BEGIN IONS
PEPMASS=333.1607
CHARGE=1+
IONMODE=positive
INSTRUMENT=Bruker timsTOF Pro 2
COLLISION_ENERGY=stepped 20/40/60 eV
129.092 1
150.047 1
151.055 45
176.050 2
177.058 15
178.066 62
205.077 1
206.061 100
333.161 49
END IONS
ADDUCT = [M+H]+
FORMULA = C21H20N2O2
SMILES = O=C(c1ccccc1-c1ccccc1C#N)N1CC(C2CCOC2)C1
